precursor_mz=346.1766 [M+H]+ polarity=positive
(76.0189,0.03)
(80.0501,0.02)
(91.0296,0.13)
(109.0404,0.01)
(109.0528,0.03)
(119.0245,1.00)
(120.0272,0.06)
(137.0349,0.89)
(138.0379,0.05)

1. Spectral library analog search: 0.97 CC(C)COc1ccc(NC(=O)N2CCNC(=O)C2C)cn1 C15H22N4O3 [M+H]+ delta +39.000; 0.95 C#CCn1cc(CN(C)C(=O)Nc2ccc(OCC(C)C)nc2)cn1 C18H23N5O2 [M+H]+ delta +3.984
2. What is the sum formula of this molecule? C18H23N3O4
3. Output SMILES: CC(C)COc1ccc(NC(=O)N2CCOC(c3ccco3)C2)cn1
4. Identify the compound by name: 2-(furan-2-yl)-N-[6-(2-methylpropoxy)pyridin-3-yl]morpholine-4-carboxamide
5. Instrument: Bruker timsTOF Pro 2
6. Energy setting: 60 eV
7. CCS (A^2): 191.7
